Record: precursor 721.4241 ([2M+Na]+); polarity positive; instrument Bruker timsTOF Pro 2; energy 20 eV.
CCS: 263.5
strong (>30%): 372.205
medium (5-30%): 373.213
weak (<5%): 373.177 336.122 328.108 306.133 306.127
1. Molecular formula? C19H28FN3O2
2. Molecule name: 4-(2,2-dimethylpropanamido)-N-[2-fluoro-6-(pyrrolidin-1-yl)phenyl]butanamide
3. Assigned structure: CC(C)(C)C(=O)NCCCC(=O)Nc1c(F)cccc1N1CCCC1
